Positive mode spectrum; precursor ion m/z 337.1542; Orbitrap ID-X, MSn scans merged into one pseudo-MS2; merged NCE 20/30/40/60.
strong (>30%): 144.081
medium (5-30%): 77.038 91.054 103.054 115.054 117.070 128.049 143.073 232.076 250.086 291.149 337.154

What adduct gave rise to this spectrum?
[M+H]+
What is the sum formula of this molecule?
C20H20N2O3
Output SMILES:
Cc1cc2ccccc2n1CC(=O)NC(Cc1ccccc1)C(=O)O
Annotated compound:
EiM08-12773
